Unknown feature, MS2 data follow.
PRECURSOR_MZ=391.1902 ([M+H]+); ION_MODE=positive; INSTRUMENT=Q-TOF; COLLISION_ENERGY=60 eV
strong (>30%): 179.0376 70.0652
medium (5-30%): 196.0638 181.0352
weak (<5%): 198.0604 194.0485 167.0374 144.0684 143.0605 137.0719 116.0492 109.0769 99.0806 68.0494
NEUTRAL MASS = 390.1823
PRECURSOR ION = C20H28ClN4O2+
FORMULA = C20H27ClN4O2
SMILES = Cn1c(CNC(=O)C2CCCN2C(=O)CC(C)(C)C)nc2cccc(Cl)c21
